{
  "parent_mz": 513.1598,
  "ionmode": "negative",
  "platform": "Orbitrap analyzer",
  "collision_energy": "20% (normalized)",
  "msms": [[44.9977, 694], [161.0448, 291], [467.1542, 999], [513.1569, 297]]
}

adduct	[M+HCOO]-
neutral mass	468.1632
formula	C22H28O11
np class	Polyketides / Chromanes
name	Prim-O-glucosylcimifugin
smiles	COc1c2c(cc3oc(COC4OC(CO)C(O)C(O)C4O)cc(=O)c13)OC(C(C)(C)O)C2
main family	Apiaceae
